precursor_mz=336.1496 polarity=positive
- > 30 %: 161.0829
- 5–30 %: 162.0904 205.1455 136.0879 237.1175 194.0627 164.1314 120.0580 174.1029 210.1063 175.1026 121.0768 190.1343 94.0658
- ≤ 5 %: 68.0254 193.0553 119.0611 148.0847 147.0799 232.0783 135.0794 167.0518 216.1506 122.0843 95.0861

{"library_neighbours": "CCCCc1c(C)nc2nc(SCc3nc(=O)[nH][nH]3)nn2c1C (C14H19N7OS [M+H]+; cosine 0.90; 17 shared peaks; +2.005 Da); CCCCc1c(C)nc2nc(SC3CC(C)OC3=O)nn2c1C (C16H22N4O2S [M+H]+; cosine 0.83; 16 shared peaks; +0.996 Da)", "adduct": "[M+H]+", "candidate_formulas": "C15H21N5O2S (+2.2 ppm), C12H19F2N5O4 (+5.4 ppm), C13H20F3N5S (+9.5 ppm), C20H21N3S (-9.8 ppm); 48 CHNOPSFCl formulas within 10 ppm", "formula": "C15H21N5O2S", "smiles": "CCCCc1c(C)nc2nc(SCC3CNC(=O)O3)nn2c1C", "instrument": "Bruker timsTOF Pro 2", "collision_energy": "60 eV", "ccs": "177.8"}
